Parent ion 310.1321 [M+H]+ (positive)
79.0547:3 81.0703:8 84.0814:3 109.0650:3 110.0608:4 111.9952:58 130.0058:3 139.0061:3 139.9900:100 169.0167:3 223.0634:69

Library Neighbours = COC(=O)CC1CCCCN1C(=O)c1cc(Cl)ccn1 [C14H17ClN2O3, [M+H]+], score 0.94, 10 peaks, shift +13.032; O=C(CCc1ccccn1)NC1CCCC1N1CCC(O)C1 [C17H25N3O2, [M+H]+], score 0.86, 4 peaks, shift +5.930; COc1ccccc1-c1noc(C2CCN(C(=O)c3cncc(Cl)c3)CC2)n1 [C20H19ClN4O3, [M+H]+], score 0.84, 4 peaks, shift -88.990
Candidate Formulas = C10H17F2N5O4 (-0.1 ppm), C15H20ClN3O2 (+1.4 ppm), C11H18F3N5S (+4.3 ppm), C12H20FNO7 (+7.9 ppm); 33 CHNOPSFCl formulas within 10 ppm
Formula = C15H20ClN3O2
Fragments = 223.0634 C11H12ClN2O+, 139.9900 C6H3ClNO+, 111.9952 C5H3ClN+
Diagnostic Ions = 84.0814 = tetrahydropyridinium (piperidine type)
Smiles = O=C(c1ncccc1Cl)N1CCCCC1CC(=O)NCC
Instrument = Bruker timsTOF Pro 2
Collision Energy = 40 eV
Ccs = 168.2
